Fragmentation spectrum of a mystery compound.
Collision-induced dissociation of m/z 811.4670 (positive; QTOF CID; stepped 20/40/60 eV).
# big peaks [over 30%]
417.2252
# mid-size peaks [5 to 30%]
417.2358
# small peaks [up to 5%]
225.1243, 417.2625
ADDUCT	[2M+Na]+
FORMULA	C23H30N4O2
GROUPS	amide, tertiary amine, aniline nitrogen, benzene ring, piperazine
SMILES	Cc1cccc(C)c1NC(=O)CN1CCN(C(=O)c2cccc(N(C)C)c2)CC1
